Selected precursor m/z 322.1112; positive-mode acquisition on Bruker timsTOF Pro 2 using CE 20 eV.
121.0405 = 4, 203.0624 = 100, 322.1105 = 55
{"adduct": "[M+H]+", "formula": "C17H12FN5O", "fragments": "203.0624 C11H8FN2O+; 121.0405 C6H5N2O+", "smiles": "Cc1cn(-c2ccc(F)cc2)nc1C(=O)Nc1ccncc1C#N"}
